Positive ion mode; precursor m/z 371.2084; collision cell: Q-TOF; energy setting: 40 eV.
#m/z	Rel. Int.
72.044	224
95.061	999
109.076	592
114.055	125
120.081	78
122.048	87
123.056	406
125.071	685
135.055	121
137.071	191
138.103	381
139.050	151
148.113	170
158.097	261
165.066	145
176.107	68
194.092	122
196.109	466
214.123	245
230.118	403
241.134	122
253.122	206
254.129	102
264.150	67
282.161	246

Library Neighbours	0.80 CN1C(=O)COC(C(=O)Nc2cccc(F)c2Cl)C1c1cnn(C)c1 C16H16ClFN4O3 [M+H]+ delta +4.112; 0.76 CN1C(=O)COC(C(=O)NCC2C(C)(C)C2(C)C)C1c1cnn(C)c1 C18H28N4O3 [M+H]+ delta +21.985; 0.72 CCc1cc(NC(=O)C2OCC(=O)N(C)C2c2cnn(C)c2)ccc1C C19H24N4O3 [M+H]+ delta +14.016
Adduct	[M+H]+
Formula	C20H26N4O3
Fragments	196.109 C9H14N3O2+; 125.071 C6H9N2O+; 123.056 C6H7N2O+; 109.076 C6H9N2+; 95.061 C5H7N2+
Smiles	C1(=O)COC(C(=O)Nc2cc(CC)ccc2CC)C(c2cnn(C)c2)N1C
